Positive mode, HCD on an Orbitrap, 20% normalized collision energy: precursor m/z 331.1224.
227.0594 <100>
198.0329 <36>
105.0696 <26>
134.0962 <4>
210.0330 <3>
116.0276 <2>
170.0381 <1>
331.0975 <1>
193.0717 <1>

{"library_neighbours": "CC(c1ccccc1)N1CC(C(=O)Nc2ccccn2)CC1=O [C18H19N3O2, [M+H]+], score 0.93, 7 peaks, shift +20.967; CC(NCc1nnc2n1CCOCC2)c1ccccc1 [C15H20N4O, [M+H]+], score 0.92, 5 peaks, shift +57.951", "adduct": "[M+H]+", "candidate_formulas": "C16H24ClO3P (-0.1 ppm), C16H18N4O2S (+0.2 ppm), C14H12F2N8 (-0.5 ppm), C10H21Cl2FN6O (+4.0 ppm), C13H24F2O3S2 (+4.9 ppm); 33 CHNOPSFCl formulas within 5 ppm", "formula": "C16H18N4O2S", "smiles": "c1ccccc1C(C)N1CC(C(=O)Nc2nnc(C)s2)CC1=O", "name": "N-(5-methyl-1,3,4-thiadiazol-2-yl)-5-oxo-1-(1-phenylethyl)pyrrolidine-3-carboxamide"}
